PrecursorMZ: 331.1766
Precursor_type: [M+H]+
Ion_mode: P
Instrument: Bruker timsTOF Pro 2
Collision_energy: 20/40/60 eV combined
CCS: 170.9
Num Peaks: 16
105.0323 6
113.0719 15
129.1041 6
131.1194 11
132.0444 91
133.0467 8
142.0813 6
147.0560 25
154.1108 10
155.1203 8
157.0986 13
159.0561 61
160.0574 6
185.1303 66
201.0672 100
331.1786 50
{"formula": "C17H22N4O3", "smiles": "O=C(CCn1ncc(=O)c2ccccc21)N1CCN(CCO)CC1"}
